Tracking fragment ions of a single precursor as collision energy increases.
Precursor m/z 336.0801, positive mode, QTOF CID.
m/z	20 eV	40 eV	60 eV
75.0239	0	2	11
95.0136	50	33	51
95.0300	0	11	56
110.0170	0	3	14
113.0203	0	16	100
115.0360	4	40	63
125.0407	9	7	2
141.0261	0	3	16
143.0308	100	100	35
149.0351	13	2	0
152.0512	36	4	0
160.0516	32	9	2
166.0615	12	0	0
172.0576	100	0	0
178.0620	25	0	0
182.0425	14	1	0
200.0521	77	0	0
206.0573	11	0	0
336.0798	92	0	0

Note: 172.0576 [C8H8F2NO+] is the top peak at low CE, replaced by 113.0203 [C6H3F2+] once the energy is high.
ADDUCT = [M+H]+
FRAGMENTS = 200.0521 C9H8F2NO2+; 182.0425 C9H6F2NO+; 172.0576 C8H8F2NO+; 166.0615 C7H8N3O2+; 152.0512 C8H7FNO+; 149.0351 C7H5N2O2+; 143.0308 C7H5F2O+; 115.0360 C6H5F2+
FORMULA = C15H11F2N3O4
NAME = 2-(2,4-difluorophenoxy)-N-{[5-(furan-2-yl)-1,2,4-oxadiazol-3-yl]methyl}acetamide
SMILES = O=C(COc1ccc(F)cc1F)NCc1noc(-c2ccco2)n1
